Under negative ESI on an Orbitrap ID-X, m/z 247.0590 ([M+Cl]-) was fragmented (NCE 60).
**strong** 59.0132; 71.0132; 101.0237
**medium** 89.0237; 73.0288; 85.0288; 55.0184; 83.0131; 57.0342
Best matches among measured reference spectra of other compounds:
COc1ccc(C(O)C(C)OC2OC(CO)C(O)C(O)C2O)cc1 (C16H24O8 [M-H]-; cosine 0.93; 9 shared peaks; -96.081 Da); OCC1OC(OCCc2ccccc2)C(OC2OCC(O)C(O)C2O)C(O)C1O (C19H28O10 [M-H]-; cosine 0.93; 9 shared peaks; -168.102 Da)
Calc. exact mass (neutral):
212.0896
Formula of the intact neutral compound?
C7H16O7
Top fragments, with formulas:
89.0237 C3H5O3-; 85.0288 C4H5O2-; 71.0132 C3H3O2-; 59.0132 C2H3O2-; 57.0342 C3H5O-; 55.0184 C3H3O-
Chemical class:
Organic oxygen compounds / Organooxygen compounds
From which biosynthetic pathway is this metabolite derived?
Carbohydrates; Saccharides
What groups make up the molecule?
alcohol
Record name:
Perseitol
SMILES:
OCC(O)C(O)C(O)C(O)C(O)CO
Which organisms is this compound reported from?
Scurrula fusca
